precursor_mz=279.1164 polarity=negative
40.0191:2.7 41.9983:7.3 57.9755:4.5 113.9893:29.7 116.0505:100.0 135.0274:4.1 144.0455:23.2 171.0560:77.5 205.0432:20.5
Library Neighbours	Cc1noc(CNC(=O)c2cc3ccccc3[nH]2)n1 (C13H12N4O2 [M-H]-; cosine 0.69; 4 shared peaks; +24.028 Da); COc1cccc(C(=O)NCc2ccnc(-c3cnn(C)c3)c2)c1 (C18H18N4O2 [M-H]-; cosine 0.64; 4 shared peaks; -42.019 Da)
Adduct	[M-H]-
Formula	C14H20N2O2S
Precursor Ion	C14H19N2O2S-
Fragments	144.0455 C9H6NO-; 116.0505 C8H6N-; 113.9893 C3H2N2OS-
Diagnostic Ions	41.9983 = cyanate
Smiles	CC(C)(C)OC(=O)NC(Cc1ccccc1)C(N)=S
Instrument	Orbitrap ID-X, MSn scans merged into one pseudo-MS2
Collision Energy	NCE 15/20/40/60 merged
